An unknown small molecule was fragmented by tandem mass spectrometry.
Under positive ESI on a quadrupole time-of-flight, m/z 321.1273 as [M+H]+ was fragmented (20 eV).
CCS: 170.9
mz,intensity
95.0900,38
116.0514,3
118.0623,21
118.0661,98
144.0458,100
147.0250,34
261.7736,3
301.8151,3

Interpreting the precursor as [M+H]+ gives M = 321.1273 - 1.0073, i.e. 320.1200 Da.
formula_candidates=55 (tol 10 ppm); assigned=C16H20N2O3S; error=+1.7 ppm; rdbe=8
Main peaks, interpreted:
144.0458 C9H6NO+, loss of C7H15NO2S
118.0661 C8H8N+, loss of C8H13NO3S
116.0514 C5H10NS+, loss of C11H11NO3
Matched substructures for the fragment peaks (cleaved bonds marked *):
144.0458 *C(=O)c1cc2ccccc2[nH]1
118.0661 *c1cc2ccccc2[nH]1
Pretty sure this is N-[2-(1,1-dioxo-1lambda6-thian-4-yl)ethyl]-1H-indole-2-carboxamide, C16H20N2O3S, SMILES O=C(NCCC1CCS(=O)(=O)CC1)c1cc2ccccc2[nH]1.
